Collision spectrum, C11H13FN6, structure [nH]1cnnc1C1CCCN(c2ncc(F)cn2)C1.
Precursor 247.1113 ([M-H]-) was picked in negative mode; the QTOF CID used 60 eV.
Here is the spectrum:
126.0472/98 (C5H5FN3-); 120.0568/154 (C6H6N3-); 118.0415/95 (C6H4N3-); 112.0315/360 (C4H3FN3-); 107.0484/149; 94.0410/188 (C4H4N3-); 92.0254/182 (C4H2N3-); 81.0331/1000 (C3H3N3-)
CCS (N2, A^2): 159.1
